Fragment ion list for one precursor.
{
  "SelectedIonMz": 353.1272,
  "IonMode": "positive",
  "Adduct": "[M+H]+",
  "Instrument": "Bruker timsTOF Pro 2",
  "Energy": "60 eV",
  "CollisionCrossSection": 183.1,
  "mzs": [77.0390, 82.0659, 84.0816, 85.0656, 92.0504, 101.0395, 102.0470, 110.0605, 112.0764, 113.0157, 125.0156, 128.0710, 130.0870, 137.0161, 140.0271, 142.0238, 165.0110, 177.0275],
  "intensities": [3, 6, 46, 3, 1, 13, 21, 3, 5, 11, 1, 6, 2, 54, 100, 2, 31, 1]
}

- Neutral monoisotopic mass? 352.1190
- Best-matching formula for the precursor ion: C17H22ClN2O4+
- Major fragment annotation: 140.0271 C7H7ClN+; 137.0161 C8H6Cl+; 84.0816 C5H10N+
- Calculated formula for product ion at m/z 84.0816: C5H10N+
- Which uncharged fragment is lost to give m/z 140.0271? C10H15NO4
- Are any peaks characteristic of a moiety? 77.0390 = phenyl
- Write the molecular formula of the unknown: C17H21ClN2O4
- Unsaturation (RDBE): 8
- Which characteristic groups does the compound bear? carboxylic acid; amide; benzene ring; pyrrolidine; aryl chloride
- Top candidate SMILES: CC(=O)NC(CC(=O)N1CCC(C)(C(=O)O)C1)c1ccc(Cl)cc1
